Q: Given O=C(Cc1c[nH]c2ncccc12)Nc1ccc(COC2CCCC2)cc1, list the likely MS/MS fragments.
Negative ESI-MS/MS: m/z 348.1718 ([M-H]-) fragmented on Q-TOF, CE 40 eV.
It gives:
s (30-100%): [129.0458 [C8H5N2-] 131.0620 [C8H7N2-]]
m (5-30%): [83.0516 [C5H7O-] 85.0660 [C5H9O-] 106.0672 [C7H8N-] 348.1746 [C21H22N3O2-]]
w (0-5%): [132.0442 [C8H6NO-] 158.0490 [C9H6N2O-]]
